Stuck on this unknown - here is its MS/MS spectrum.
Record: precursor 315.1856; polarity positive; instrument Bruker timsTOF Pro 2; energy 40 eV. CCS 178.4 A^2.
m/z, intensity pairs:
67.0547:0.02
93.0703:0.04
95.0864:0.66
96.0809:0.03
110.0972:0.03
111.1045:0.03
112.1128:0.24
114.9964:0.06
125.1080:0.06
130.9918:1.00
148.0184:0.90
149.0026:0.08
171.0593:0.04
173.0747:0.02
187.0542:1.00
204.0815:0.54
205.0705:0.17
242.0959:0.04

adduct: [M+H]+
neutral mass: 314.1776
precursor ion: C14H27N4O2S+
formula: C14H26N4O2S
groups: primary amine; sulfonamide; imidazole
smiles: CCC(C)n1cnc(S(=O)(=O)NC2CCCCC2CN)c1
name: N-[2-(aminomethyl)cyclohexyl]-1-(butan-2-yl)-1H-imidazole-4-sulfonamide
